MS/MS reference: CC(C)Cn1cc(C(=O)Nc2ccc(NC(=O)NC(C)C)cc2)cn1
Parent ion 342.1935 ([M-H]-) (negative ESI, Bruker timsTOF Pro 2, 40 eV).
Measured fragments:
INTENSE at m/z 123.093 [C7H11N2-],133.041 [C7H5N2O-],192.115 [C10H14N3O-],257.143 [C14H17N4O-].
MODERATE at m/z 105.047 [C6H5N2-],107.062 [C6H7N2-],201.079 [C10H9N4O-].
FAINT at m/z 200.070.
